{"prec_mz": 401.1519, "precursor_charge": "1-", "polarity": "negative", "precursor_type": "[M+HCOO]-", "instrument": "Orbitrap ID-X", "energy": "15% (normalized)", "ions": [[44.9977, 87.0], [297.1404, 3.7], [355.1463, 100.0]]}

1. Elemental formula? C20H21FN2O3
2. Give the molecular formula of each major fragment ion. 355.1463 C20H20FN2O3-, 297.1404 C18H18FN2O-
3. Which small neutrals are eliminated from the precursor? CH2O2 (formic acid from the adduct) to 355.1463
4. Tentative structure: Cc1ccc(OCC(=O)NCC2CC(=O)N(c3ccc(F)cc3)C2)cc1
